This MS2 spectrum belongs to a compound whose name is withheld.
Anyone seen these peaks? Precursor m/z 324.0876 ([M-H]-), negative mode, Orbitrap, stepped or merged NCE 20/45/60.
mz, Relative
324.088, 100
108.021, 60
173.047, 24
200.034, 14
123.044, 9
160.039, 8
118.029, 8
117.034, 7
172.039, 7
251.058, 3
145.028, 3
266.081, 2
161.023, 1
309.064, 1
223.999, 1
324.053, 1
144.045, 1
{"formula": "C18H15NO5", "smiles": "COc1ccc(OCC(=O)Nc2cc(=O)oc3ccccc23)cc1"}
